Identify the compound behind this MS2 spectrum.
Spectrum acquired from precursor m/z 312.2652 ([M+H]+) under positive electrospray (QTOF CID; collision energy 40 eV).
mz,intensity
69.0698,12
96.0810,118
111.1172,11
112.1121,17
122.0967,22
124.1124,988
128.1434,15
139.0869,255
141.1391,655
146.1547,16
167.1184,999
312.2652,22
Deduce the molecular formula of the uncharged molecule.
C17H33N3O2
Translate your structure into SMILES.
CC(C)C(O)C(C)(C)CNC(=O)NC1CCN2CCCCC12
